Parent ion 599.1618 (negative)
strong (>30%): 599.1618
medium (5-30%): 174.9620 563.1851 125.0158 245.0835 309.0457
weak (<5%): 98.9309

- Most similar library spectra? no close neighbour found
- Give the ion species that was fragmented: [M-H]-
- Candidate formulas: C19H38ClN2O15P (-1.3 ppm), C21H32ClF3N8O3S2 (+1.9 ppm), C29H22F6N6O2 (-2.9 ppm), C31H29ClN6O3S (-3.3 ppm), C21H27Cl2F5N10O (+4.0 ppm); 451 CHNOPSFCl formulas within 5 ppm
- Write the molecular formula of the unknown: C31H29ClN6O3S
- SMILES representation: Cc1ccc2c(NS(=O)(=O)c3ccccc3Cl)cccc2c1Oc1ncccc1-c1ccnc(NC2CCCNC2)n1
- Which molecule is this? Kira8
- MS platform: Orbitrap ID-X
- Which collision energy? NCE 20/45/60 merged
